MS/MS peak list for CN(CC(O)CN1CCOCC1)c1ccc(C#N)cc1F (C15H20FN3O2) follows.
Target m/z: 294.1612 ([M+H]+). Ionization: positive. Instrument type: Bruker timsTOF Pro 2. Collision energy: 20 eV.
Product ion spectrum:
>30% | 144.1026; 294.1615
5-30% | 100.0763; 163.0676; 207.0936
CCS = 169.0
